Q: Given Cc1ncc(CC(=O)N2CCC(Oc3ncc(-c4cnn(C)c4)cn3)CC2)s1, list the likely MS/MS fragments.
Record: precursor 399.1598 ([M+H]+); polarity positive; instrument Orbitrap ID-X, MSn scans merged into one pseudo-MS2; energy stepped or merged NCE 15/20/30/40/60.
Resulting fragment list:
strong (>30%): 113.029 [C5H7NS+] 177.077 [C8H9N4O+] 223.090 [C11H15N2OS+] 399.160 [C19H23N6O2S+]
medium (5-30%): 56.049 [C3H6N+] 58.995 67.054 [C5H7+] 70.995 82.995 [C4H3S+] 84.081 [C5H10N+] 112.021 [C5H6NS+] 140.016 [C6H6NOS+] 152.016 [C7H6NOS+] 153.048 [C7H9N2S+] 169.043 [C7H9N2OS+] 181.043 [C8H9N2OS+]
